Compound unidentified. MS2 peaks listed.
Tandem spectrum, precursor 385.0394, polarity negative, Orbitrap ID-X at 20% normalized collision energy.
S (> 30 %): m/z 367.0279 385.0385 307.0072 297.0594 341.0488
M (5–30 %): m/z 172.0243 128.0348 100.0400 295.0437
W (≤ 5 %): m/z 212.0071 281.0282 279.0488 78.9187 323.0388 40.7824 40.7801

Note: [M-H]- assumed; M = 385.0394 + 1.0073 = 386.0467 Da.
The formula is C15H19BrN2O5 (-2.7 ppm, RDBE 7).
Assigned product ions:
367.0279 C15H16BrN2O4-, loss of water (H2O)
341.0488 C14H18BrN2O3-, loss of carbon dioxide (CO2)
307.0072 C13H12BrN2O2-, loss of C2H6O3
297.0594 C13H18BrN2O-, loss of C2O4
172.0243 C6H6NO5-, loss of C9H12BrN
Substructure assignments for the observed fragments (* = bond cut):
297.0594 *CN(C*)CC(=O)Nc1c(C)cc(C)c(Br)c1C
172.0243 *C(=O)CN(CC(=O)O)CC(=O)O
Name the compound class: Amino acids, peptides, and analogues
Hit: Mebrofenin, C15H19BrN2O5, c1(NC(=O)CN(CC(=O)O)CC(=O)O)c(C)cc(C)c(Br)c1C
